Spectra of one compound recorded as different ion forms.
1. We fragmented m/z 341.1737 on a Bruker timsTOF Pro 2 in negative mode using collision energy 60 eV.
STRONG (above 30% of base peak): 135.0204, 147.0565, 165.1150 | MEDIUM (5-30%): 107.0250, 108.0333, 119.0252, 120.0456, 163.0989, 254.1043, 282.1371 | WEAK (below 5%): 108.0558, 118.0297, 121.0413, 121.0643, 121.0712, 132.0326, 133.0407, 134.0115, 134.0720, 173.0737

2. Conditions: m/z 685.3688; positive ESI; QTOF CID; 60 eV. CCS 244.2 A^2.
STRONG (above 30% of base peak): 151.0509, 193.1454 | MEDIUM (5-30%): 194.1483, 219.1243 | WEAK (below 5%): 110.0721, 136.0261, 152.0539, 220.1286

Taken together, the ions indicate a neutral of 342.1810 from 341.1737 as [M-H]-, 342.1808 from 685.3688 as [2M+H]+.
Which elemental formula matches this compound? C17H22N6O2. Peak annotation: from the [2M+H]+ precursor, 219.1243 C11H15N4O+, 193.1454 C10H17N4+, 151.0509 C7H7N2O2+. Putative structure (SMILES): COc1ccc(NC(=O)N2CCC(c3nnc4n3CCC4)CC2)cn1.
